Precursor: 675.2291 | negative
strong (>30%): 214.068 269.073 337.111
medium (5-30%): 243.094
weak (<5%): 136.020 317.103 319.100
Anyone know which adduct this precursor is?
[2M-H]-
Determine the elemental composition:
C18H15FN4O2
Unsaturation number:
13
Annotated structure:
c1cc(CNC(=O)c2cc[nH]n2)ccc1C(=O)Nc1ccc(F)cc1
Instrument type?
Bruker timsTOF Pro 2
Energy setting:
60 eV
Collision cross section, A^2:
246.5
